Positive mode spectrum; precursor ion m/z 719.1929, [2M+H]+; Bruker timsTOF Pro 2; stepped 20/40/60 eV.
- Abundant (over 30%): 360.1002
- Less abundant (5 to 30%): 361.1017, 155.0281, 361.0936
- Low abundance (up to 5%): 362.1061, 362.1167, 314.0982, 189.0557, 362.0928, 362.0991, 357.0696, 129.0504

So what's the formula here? C15H16F3N3O2S
Structure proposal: Cc1ncc(CNC(=O)NC(C)c2ccc(OC(F)(F)F)cc2)s1
